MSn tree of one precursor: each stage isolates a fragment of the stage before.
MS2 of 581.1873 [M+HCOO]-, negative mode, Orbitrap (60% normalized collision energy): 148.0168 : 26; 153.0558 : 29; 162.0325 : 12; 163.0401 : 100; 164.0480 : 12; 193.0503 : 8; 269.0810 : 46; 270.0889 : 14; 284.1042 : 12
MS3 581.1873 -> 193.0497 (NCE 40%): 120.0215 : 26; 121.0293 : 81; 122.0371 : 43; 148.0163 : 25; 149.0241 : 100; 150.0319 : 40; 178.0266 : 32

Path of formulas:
C27H33O14- -(C17H24O10)-> C10H9O4-
1. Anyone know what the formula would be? C26H32O12
2. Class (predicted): Lignan glycosides
3. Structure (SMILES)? COc1cc(C2OCC3C(c4ccc(OC5OC(CO)C(O)C(O)C5O)c(OC)c4)OCC23O)ccc1O
4. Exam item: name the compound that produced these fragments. 8-Hydroxypinoresinol 4'-glucoside
5. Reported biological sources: Valeriana prionophylla, Eucommia ulmoides
